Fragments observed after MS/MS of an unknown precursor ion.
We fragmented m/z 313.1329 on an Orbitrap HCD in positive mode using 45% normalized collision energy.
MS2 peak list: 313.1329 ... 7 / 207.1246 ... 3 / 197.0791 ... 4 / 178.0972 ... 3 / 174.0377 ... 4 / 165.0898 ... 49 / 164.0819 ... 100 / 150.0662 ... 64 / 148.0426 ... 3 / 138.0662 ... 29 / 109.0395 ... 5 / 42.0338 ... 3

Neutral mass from [M+H]+: 313.1329 - 1.0073 = 312.1256 Da.
Formula: C13H20N4O3S, 0.0 ppm, RDBE 6 (one of 19 candidates at 5 ppm).
The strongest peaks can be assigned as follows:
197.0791 C8H11N3O3+, loss of C5H10NS
178.0972 C9H12N3O+, loss of C4H9NO2S
165.0898 C8H11N3O+, loss of C5H10NO2S
164.0819 C8H10N3O+, loss of C5H11NO2S
150.0662 C7H8N3O+, loss of C6H13NO2S
138.0662 C6H8N3O+, loss of C7H13NO2S
109.0395 C5H5N2O+, loss of C8H16N2O2S
Here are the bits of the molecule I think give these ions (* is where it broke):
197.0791 *C(=O)C1CN(Cc2nnc(*)o2)CCO1
150.0662 *CCN(C*)Cc1nnc(C)o1
Identified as Cc1nnc(CN2CCOC(C(=O)N3CCSCC3)C2)o1 (molecular formula C13H20N4O3S).
